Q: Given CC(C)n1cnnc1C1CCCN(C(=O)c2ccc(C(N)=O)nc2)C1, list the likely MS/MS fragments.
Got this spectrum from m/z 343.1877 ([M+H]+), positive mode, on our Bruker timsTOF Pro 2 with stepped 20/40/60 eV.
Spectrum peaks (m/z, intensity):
78.035:5[C5H4N+] 121.042:12[C6H5N2O+] 134.072:3[C7H8N3+] 136.088:15[C7H10N3+] 149.036:19[C7H5N2O2+] 162.067:4[C8H8N3O+] 179.094:56[C8H11N4O+] 187.089:3[C11H11N2O+] 228.125:3[C12H14N5+] 256.120:48[C13H14N5O+] 284.116:7[C14H14N5O2+] 301.142:56[C14H17N6O2+] 343.190:100[C17H23N6O2+]
